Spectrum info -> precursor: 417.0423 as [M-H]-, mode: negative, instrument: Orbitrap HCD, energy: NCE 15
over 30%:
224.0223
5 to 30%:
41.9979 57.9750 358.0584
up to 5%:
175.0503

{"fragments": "224.0223 C9H7ClN3O2-; 57.9750 CNS-; 41.9979 CNO-", "formula": "C18H15ClN4O4S", "class": "Benzene and substituted derivatives / N-phenylthioureas", "smiles": "COC(=O)c1ccc(NC(=S)NC(=O)c2ccc(Cn3cc(Cl)cn3)o2)cc1"}
